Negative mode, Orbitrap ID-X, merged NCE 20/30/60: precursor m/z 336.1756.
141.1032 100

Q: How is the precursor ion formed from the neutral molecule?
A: [M-H]-
Q: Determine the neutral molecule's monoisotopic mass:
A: 337.1824
Q: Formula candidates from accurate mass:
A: C15H21F2N7 (+0.7 ppm), C17H27N3O2S (+1.4 ppm), C12H22F3N7O (-2.7 ppm), C15H29FNO4P (+3.1 ppm); 16 CHNOPSFCl formulas within 5 ppm
Q: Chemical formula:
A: C17H27N3O2S
Q: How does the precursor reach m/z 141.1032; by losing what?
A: C10H13NOS
Q: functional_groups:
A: amide, urea, thiophene
Q: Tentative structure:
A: CC(=O)N1CCCN(C(=O)NC(CC(C)C)c2cccs2)CC1
